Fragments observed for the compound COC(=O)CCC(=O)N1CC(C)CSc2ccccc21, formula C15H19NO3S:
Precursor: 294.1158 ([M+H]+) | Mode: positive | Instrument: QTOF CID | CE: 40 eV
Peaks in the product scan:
Mass	180.0848	124.0221	115.0395	136.0224	262.0903	87.0447	234.0951	164.0170	190.0326	152.0170	162.0377	150.0376	178.0690	138.0373	206.0271	179.0765	206.0643	220.0434	178.0331	176.0712
Height	999	768	717	494	443	350	254	230	147	140	112	110	99	85	81	74	69	66	55	54
assignment	C10H14NS+	C6H6NS+	C5H7O3+	C7H6NS+	C14H16NO2S+	C4H7O2+	C13H16NOS+	C8H6NOS+	C10H8NOS+	C7H6NOS+	C9H8NS+	C8H8NS+	C10H12NS+	C7H8NS+	C10H8NO2S+	C10H13NS+	C11H12NOS+	C11H10NO2S+	C9H8NOS+	C10H10NO2+
